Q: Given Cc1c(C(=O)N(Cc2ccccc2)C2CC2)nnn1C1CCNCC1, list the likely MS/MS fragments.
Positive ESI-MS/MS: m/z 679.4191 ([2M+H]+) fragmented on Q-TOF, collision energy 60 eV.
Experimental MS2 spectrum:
<pre>
<82.0654, 34>
<84.0813, 85>
<91.0550, 100>
<96.0814, 31>
<131.0849, 28>
<134.0967, 8>
<137.0715, 12>
<138.0790, 15>
<146.0970, 48>
<148.1142, 7>
<160.0775, 7>
<162.0904, 11>
<172.0786, 9>
<188.1070, 11>
<193.1578, 7>
<214.1238, 25>
<229.1344, 53>
<243.1505, 11>
<257.1406, 89>
<340.2154, 11>
</pre>
CCS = 266.0
